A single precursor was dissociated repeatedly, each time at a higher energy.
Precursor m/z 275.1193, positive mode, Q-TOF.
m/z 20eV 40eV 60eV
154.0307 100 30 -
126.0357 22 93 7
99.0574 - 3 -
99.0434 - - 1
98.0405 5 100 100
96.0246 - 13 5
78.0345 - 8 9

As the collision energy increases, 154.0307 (C7H5FNO2+) gives way to 98.0405 (C5H5FN+) as the dominant ion.
1. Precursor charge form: [M+H]+
2. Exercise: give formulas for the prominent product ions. 154.0307 C7H5FNO2+, 126.0357 C6H5FNO+, 98.0405 C5H5FN+, 96.0246 C5H3FN+
3. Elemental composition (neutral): C15H15FN2O2
4. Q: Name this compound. N-(4-ethylphenyl)-2-(5-fluoro-2-oxo-1,2-dihydropyridin-1-yl)acetamide
5. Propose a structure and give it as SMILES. CCc1ccc(NC(=O)Cn2cc(F)ccc2=O)cc1
